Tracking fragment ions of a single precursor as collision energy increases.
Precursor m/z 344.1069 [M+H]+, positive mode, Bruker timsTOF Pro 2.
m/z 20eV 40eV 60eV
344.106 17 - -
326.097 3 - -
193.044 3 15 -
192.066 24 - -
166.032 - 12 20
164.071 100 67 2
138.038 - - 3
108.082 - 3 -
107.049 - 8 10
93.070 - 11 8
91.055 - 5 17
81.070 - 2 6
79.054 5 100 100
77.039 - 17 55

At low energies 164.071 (C9H10NO2+) dominates the spectrum; 79.054 (C6H7+) does so at high energies.
FRAGMENTS: 193.044 C9H9N2OS+; 192.066 C10H10NO3+; 166.032 C8H8NOS+; 164.071 C9H10NO2+; 93.070 C7H9+; 91.055 C7H7+; 79.054 C6H7+; 77.039 C6H5+
FORMULA: C17H17N3O3S
SMILES: C1=CCC2C(=O)N(CC(=O)Nc3sc(C)c(C)c3C#N)C(=O)C2C1
